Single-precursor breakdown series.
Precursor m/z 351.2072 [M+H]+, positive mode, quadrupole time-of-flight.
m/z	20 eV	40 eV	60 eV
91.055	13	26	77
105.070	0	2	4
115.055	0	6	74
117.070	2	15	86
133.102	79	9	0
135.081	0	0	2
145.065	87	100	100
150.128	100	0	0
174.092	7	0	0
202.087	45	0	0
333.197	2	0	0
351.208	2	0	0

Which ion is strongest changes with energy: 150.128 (C10H16N+) at the low end, 145.065 (C10H9O+) at the high end.
1. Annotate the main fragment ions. 202.087 C12H12NO2+, 150.128 C10H16N+, 145.065 C10H9O+, 133.102 C10H13+, 117.070 C9H9+, 115.055 C9H7+, 91.055 C7H7+
2. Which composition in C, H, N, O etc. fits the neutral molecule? C22H26N2O2
3. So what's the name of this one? 2-[(2,3-dihydro-1H-inden-5-yl)formamido]-N-(3-phenylbutan-2-yl)acetamide
4. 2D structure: CC(NC(=O)CNC(=O)c1ccc2c(c1)CCC2)C(C)c1ccccc1
